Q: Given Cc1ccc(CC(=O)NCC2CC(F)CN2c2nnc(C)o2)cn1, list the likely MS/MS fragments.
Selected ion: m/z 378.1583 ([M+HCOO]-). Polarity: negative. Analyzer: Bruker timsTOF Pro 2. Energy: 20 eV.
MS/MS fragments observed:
106.0664 : 13, 132.0465 : 9, 179.0940 : 85, 199.0997 : 18, 270.1384 : 10, 312.1471 : 100, 332.1539 : 19
Collision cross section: 190.7
